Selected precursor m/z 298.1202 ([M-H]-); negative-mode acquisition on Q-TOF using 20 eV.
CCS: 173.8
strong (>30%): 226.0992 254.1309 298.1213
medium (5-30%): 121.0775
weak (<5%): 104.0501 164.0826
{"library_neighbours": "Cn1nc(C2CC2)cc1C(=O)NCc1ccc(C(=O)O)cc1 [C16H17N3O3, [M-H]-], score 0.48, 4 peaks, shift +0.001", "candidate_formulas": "C16H17N3O3 (+1.6 ppm), C15H22ClNO3 (-4.5 ppm), C10H19F2N3O5 (-6.0 ppm); 32 CHNOPSFCl formulas within 10 ppm", "formula": "C16H17N3O3", "fragments": "254.1309 C15H16N3O-; 226.0992 C13H12N3O-; 121.0775 C7H9N2-", "smiles": "C1CCCn2c(C(=O)NCc3cccc(C(=O)O)c3)cnc21"}
